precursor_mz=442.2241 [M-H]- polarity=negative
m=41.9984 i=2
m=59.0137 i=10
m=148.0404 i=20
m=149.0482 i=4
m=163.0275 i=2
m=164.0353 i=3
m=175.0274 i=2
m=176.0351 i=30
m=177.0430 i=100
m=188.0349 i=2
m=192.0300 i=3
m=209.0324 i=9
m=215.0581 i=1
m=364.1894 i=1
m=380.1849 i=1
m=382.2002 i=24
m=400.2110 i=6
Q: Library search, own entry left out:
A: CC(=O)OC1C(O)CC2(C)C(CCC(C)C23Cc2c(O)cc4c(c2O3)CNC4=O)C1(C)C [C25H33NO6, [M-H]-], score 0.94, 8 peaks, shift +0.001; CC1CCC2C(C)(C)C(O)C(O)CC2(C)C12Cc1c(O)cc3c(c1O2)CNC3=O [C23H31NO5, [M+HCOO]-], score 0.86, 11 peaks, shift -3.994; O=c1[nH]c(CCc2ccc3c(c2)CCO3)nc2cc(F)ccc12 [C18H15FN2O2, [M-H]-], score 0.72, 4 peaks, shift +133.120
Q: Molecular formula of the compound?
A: C25H33NO6
Q: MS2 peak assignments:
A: 382.2002 C23H28NO4-; 177.0430 C9H7NO3-; 176.0351 C9H6NO3-; 148.0404 C8H6NO2-; 59.0137 C2H3O2-
Q: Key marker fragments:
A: 59.0137 = acetate or sugar cross-ring ion, 41.9984 = cyanate
Q: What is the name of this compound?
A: Stachyin A
Q: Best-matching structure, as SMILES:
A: CC(=O)OC1CC2(C)C(CCC(C)C23Cc2c(O)cc4c(c2O3)CNC4=O)C(C)(C)C1O
Q: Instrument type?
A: Orbitrap ID-X
Q: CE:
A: 60% (normalized)
